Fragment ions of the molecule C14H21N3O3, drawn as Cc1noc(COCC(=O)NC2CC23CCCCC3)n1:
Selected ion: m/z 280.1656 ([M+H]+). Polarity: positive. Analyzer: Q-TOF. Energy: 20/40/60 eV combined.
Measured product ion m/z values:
M/Z | height
--- | ---
109.102 | 100
127.051 | 91
155.046 | 63
97.040 | 48
172.072 | 33
81.070 | 9
126.128 | 8
79.055 | 5
280.166 | 5
67.055 | 4
69.045 | 3
